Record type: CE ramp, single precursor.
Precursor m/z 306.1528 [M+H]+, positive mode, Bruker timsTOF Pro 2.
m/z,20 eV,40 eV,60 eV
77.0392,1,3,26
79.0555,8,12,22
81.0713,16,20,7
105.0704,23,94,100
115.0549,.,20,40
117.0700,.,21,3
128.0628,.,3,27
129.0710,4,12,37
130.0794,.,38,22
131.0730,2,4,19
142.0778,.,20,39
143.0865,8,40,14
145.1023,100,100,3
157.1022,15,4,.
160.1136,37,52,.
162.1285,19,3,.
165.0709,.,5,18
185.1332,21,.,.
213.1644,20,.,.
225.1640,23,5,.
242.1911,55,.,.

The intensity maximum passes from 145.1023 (C11H13+) at low energy to 105.0704 (C8H9+) at high energy.
FORMULA	C17H23NO2S
SMILES	c1ccc(C)cc1C1C(C)CN1S(=O)(=O)CC1CC12CC2
